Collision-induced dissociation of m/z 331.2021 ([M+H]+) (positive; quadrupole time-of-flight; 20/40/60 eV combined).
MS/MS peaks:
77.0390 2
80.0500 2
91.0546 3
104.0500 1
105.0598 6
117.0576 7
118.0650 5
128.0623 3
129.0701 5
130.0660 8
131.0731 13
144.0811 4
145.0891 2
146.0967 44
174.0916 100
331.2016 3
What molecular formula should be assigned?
C19H26N2O3
Structure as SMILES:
O=C(NC1CC(O)C12CCOCC2)c1cc(C2CC2)[nH]c1C1CC1
